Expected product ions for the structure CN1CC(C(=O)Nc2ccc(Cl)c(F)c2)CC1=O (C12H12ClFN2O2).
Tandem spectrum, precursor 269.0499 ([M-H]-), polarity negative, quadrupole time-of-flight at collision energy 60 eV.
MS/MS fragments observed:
m/z 84.0452  10.8 [C4H6NO-] | 114.0363  6.6 | 144.0022  100.0 [C6H4ClFN-] | 195.9976  30.6 [C9H4ClFNO-]
